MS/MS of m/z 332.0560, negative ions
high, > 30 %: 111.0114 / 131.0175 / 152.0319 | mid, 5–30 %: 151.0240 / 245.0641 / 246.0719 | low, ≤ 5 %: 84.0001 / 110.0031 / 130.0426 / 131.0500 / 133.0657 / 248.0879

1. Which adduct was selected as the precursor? [M-H]-
2. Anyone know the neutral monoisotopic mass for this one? 333.0635
3. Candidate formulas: C17H13F2NO2S (-0.7 ppm), C14H20ClNO2S2 (+2.6 ppm), C10H20ClNO7S (-4.9 ppm), C12H8F5N5O (-4.9 ppm), C9H10ClF2N9O (-9.6 ppm); 87 CHNOPSFCl formulas within 10 ppm
4. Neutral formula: C17H13F2NO2S
5. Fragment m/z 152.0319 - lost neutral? C9H8O2S
6. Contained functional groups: aniline nitrogen; sulfonamide; benzene ring; aryl fluoride; alkyne
7. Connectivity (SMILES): C#Cc1cc(F)c(NS(=O)(=O)c2ccc3c(c2)CCC3)c(F)c1
8. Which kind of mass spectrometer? Bruker timsTOF Pro 2
9. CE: 60 eV
10. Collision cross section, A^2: 176.8
